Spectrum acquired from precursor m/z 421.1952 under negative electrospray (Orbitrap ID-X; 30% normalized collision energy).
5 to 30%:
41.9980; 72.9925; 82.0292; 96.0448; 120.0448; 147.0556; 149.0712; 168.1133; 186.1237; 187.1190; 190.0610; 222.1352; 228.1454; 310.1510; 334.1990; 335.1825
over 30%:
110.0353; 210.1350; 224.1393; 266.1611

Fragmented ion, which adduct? [M-H]-
Which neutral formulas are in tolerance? C17H26N8O5 (-0.3 ppm), C20H31ClN6S (+1.3 ppm), C22H31FN2O3S (-3.5 ppm), C25H27FN2O3 (+4.5 ppm); 61 CHNOPSFCl formulas within 5 ppm
Formula: C17H26N8O5
What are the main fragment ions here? 266.1611 C12H20N5O2-; 228.1454 C9H18N5O2-; 224.1393 C11H18N3O2-; 168.1133 C8H14N3O-; 110.0353 C4H4N3O-
Which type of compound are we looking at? Organic acids and derivatives > Carboxylic acids and derivatives
Which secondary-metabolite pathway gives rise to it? Carbohydrates; Nucleosides; Pyrimidine nucleos(t)ides
SMILES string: CN(CCC(N)CC(=O)NC1C=CC(n2ccc(N)nc2=O)OC1C(=O)O)C(=N)N
Any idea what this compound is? Blasticidin S
Which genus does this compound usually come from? Streptomyces
